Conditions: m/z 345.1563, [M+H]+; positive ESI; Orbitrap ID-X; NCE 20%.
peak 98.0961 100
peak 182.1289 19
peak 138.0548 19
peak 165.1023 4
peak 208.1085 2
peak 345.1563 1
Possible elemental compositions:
C17H20N4O4 (+1.7 ppm), C10H17F5N8 (-1.8 ppm), C15H28ClF2O2P (+2.0 ppm), C14H24ClF3N2O2 (+3.4 ppm), C11H22F2N4O6 (-5.0 ppm); 29 CHNOPSFCl formulas within 5 ppm
Neutral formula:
C17H20N4O4
Note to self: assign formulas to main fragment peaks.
182.1289 C9H16N3O+; 165.1023 C9H13N2O+; 138.0548 C7H8NO2+; 98.0961 C6H12N+
What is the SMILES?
Cc1noc(C2(NC(=O)Nc3ccc4c(c3)OCO4)CCCCC2)n1
